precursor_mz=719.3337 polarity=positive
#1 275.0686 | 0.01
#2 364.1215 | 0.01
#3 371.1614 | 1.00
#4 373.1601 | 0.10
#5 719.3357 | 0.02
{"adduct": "[2M+Na]+", "neutral_mass": "348.1719", "formula": "C15H28N2O5S", "fragments": "371.1614 C15H28N2NaO5S+", "instrument": "Bruker timsTOF Pro 2", "collision_energy": "stepped 20/40/60 eV", "ccs": "269.5"}
